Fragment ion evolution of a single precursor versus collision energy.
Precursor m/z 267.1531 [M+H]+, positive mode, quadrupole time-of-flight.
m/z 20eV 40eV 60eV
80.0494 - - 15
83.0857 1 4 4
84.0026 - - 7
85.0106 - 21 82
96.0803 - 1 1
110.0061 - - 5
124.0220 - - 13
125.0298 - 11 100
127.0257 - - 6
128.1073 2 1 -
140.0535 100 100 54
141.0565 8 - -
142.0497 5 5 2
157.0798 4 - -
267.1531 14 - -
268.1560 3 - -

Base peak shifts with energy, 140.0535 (C7H10NS+) first, then 125.0298 (C6H7NS+) at the top of the ramp.
{"formula": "C14H22N2OS", "smiles": "CCc1nc(C(C)NC(=O)CC2CCCC2)cs1"}
